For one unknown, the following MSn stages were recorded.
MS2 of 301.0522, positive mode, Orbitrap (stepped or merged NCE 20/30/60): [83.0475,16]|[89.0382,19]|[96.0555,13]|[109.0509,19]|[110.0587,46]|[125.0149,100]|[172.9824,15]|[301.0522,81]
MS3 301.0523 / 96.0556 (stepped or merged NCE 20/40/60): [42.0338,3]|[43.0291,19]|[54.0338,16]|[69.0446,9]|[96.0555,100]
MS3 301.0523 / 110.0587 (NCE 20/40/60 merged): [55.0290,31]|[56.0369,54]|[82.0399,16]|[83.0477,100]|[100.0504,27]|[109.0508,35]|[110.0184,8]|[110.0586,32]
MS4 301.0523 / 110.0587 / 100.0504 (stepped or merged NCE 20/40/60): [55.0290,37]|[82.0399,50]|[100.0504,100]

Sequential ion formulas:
C11H14ClN4O2S+, minus C7H8ClNO2S gives C4H6N3+
C11H14ClN4O2S+, minus C7H8ClO2S gives C4H6N4+
ADDUCT	[M+H]+
FORMULA	C11H13ClN4O2S
SMILES	c1(CCNS(=O)(=O)c2cc(Cl)ccc2C)ncn[nH]1
